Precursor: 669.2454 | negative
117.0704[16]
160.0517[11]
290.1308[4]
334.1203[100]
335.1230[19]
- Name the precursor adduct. [2M-H]-
- Empirical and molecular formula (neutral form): C19H17N3O3
- Which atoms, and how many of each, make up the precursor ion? C38H33N6O6-
- Annotate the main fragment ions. 334.1203 C19H16N3O3-; 160.0517 C8H6N3O-; 117.0704 C9H9-
- functional_groups: carboxylic acid, amide, benzene ring, pyridine, pyrrolidine, pyrazole
- Structure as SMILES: O=C(O)C1CN(C(=O)c2cnn3ccccc23)CC1c1ccccc1
- Instrument: Bruker timsTOF Pro 2
- Collision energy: 20/40/60 eV combined
- Collision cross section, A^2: 251.0
